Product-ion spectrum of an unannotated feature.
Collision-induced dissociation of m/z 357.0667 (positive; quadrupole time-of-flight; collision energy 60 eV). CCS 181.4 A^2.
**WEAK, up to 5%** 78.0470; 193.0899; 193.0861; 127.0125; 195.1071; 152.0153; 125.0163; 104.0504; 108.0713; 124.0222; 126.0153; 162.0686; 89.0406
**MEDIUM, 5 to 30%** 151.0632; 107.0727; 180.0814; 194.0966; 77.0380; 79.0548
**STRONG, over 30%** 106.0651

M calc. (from [M+NH4]+): 357.0667 - 18.0338 = 339.0329 Da
The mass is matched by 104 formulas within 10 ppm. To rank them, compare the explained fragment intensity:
C14H14NO5PS -0.5 ppm, 100%
C15H14ClNO4S -1.0 ppm, 100%
C13H10FN3O5S +1.0 ppm, 100%
C11H12F3N3O2S2 +1.7 ppm, 100%
Explained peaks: C15H14ClNO4S ties C14H14NO5PS. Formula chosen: C15H14ClNO4S (-1.0 ppm, RDBE 9).
Peak-by-peak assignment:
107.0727 C7H9N+, loss of C8H9ClNO4S
106.0651 C7H8N+, loss of C8H10ClNO4S
79.0548 C6H7+, loss of C9H11ClN2O4S
77.0380 C6H5+, loss of C9H13ClN2O4S; phenyl
We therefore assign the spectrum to C(=O)(O)Cc1cccc(NS(=O)(=O)c2ccc(Cl)cc2C)c1, a compound of formula C15H14ClNO4S.
Alternative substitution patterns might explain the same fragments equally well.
